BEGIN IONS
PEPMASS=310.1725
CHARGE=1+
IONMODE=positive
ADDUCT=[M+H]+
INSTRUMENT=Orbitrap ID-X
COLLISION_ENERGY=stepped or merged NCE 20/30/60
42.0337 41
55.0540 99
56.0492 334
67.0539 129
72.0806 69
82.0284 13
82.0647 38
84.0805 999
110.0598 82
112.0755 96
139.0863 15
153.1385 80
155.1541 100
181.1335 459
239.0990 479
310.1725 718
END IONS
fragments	239.0990 C12H13F2N2O+, 181.1335 C10H17N2O+, 84.0805 C5H10N+
formula	C16H21F2N3O
smiles	O=C(Nc1cc(F)ccc1F)N1CCCC(N2CCCC2)C1
